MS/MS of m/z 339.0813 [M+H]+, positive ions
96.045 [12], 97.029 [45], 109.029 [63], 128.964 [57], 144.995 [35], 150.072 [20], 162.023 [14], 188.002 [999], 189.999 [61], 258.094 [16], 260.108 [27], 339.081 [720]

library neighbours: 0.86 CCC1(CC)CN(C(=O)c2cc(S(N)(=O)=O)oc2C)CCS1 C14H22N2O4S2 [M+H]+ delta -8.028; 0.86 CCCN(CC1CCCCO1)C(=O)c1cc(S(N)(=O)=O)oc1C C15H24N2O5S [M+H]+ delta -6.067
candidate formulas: C15H15FN2O4S (+1.1 ppm), C11H22F3O2PS2 (-3.2 ppm), C9H16FN6O3PS (+4.1 ppm), C12H13F3N2O6 (+4.3 ppm); 105 CHNOPSFCl formulas within 10 ppm
formula: C15H15FN2O4S
rdbe: 9
groups: amide; sulfonamide; benzene ring; furan; aryl fluoride
smiles: Cc1oc(S(N)(=O)=O)cc1C(=O)Nc1ccc(C2CC2)c(F)c1
instrument: Bruker timsTOF Pro 2
collision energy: stepped 20/40/60 eV
ccs: 187.7
